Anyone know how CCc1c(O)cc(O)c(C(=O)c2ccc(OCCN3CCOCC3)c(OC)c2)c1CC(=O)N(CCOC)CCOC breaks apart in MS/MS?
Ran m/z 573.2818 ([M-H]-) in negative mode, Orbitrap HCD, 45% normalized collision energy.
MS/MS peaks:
30-100%: 311.0549,326.0784,336.1440,440.1700,444.1643,573.2799 | 5-30%: 278.1393,428.1701
